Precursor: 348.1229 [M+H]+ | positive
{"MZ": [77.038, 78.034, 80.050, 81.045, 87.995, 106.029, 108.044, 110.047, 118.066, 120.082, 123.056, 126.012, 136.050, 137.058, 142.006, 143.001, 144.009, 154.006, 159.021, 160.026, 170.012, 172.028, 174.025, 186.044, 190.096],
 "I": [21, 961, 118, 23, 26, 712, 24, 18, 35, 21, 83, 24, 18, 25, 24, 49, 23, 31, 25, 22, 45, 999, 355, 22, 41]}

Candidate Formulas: C9H17F4N7OS (+1.4 ppm), C16H18ClN5O2 (+2.1 ppm), C11H26NO7PS (-3.3 ppm), C22H15F2NO (+9.9 ppm); 77 CHNOPSFCl formulas within 10 ppm
Formula: C16H18ClN5O2
Groups: amide; pyridine; piperidine; aryl chloride
Smiles: Cn1ncc(N2CCC(NC(=O)c3cccnc3)CC2)c(Cl)c1=O
Name: N-[1-(5-chloro-1-methyl-6-oxo-1,6-dihydropyridazin-4-yl)piperidin-4-yl]pyridine-3-carboxamide
Instrument: Bruker timsTOF Pro 2
Collision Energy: 60 eV
Ccs: 175.9
